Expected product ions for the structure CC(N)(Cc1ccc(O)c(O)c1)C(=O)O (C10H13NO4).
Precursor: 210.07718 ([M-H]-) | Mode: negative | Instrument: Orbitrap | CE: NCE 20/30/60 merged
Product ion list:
(149.06059, 1.00) C9H9O2-|(210.07740, 0.62) C10H12NO4-|(86.02452, 0.42) C3H4NO2-|(122.03709, 0.41) C7H6O2-|(123.04491, 0.16) C7H7O2-|(109.02917, 0.11) C6H5O2-|(148.05222, 0.09) C9H8O2-|(193.05070, 0.05) C10H9O4-
